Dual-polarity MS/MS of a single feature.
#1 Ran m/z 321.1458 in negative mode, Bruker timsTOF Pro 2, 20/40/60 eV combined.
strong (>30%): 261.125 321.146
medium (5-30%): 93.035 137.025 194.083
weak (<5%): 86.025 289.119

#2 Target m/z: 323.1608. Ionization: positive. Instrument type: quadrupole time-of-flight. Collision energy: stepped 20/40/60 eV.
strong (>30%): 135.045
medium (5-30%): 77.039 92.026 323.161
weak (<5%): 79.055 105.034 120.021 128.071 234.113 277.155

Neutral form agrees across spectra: 322.1531 from 321.1458 as [M-H]-, 322.1535 from 323.1608 as [M+H]+.
formula	C16H22N2O5
fragments	from the [M+H]+ precursor, 234.113 C13H16NO3+, 135.045 C8H7O2+, 92.026 C6H4O+, 77.039 C6H5+
smiles	COc1ccccc1C(=O)N1CCOC(CN(C)CC(=O)O)C1
